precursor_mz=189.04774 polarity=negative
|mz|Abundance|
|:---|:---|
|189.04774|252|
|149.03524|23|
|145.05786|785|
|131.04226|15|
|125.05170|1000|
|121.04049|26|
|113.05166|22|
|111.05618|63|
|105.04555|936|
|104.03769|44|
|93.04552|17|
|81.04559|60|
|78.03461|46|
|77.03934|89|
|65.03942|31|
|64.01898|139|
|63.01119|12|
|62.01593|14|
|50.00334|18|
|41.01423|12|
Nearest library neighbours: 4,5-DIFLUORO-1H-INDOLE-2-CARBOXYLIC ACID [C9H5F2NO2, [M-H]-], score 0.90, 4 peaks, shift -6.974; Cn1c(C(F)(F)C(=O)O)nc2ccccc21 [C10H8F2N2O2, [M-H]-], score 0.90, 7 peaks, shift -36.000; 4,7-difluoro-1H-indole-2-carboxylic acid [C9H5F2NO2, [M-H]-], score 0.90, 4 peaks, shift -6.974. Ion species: [M-H]-. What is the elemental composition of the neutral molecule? C7H8F2N2O2. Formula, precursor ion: C7H7F2N2O2-. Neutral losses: CO2 (carbon dioxide) to 145.05786. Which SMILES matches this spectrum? Cc1cc(C(F)F)n(CC(=O)O)n1. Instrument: Orbitrap ID-X, MSn scans merged into one pseudo-MS2. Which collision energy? stepped or merged NCE 15/20/40/60.
